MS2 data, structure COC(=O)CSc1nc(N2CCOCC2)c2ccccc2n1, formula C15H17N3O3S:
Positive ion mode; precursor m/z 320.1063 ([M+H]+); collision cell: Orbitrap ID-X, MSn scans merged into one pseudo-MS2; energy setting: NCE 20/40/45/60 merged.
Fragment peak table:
>30% | 260.0852 [C13H14N3OS+]; 320.1060 [C15H18N3O3S+]
5-30% | 170.0713 [C10H8N3+]; 175.0325 [C9H7N2S+]; 232.1082; 288.0803 [C14H14N3O2S+]
<5% | 56.0494 [C3H6N+]; 117.0572; 131.0603 [C8H7N2+]; 157.0760; 160.0089 [C8H4N2S+]; 214.0976 [C12H12N3O+]
